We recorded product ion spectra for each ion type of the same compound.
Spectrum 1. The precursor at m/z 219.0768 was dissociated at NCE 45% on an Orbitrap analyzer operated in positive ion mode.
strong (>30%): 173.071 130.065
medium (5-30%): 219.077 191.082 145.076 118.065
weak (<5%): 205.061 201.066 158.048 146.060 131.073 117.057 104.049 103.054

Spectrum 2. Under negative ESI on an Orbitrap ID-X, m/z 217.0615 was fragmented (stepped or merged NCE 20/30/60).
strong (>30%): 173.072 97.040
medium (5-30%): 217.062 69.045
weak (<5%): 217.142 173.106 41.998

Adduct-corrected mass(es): 218.0695 from 219.0768 as [M+H]+, 218.0688 from 217.0615 as [M-H]-.
Write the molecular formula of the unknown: C11H10N2O3
For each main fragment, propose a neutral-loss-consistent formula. from the [M+H]+ precursor, 201.066 C11H9N2O2+, 191.082 C10H11N2O2+, 173.071 C10H9N2O+, 145.076 C9H9N2+
Resolved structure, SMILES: Cc1c[nH]c(=O)n1-c1cccc(C(=O)O)c1
